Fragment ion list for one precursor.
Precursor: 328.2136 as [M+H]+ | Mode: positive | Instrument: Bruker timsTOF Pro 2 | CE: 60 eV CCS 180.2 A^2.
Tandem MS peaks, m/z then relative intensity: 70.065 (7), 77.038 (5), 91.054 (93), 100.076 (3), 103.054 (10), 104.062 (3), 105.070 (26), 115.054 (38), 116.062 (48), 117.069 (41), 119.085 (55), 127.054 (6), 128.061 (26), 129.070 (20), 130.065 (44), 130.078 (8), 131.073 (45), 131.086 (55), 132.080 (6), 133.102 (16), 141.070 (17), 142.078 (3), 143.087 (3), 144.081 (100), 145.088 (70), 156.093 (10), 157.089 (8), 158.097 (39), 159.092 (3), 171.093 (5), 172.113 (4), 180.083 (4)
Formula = C18H25N5O
Groups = tertiary amine, benzene ring, morpholine
Smiles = Cc1ccc(C)cc1C1CN(Cc2nnnn2C2CC2)C(C)CO1
